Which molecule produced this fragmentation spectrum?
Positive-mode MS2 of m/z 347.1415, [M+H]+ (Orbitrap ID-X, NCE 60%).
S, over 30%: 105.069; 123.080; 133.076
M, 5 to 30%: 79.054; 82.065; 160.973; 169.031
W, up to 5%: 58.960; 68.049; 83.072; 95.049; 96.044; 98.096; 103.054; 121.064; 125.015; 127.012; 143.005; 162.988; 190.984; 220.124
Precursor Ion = C18H23N2O3S+
Fragments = 169.031 C8H9O2S+; 133.076 C8H9N2+; 105.069 C8H9+
Formula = C18H22N2O3S
Groups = sulfonamide, benzene ring, pyridine, piperidine
Smiles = Cc1ccc(S(=O)(=O)N2CCCC(Oc3ccncc3)C2)c(C)c1
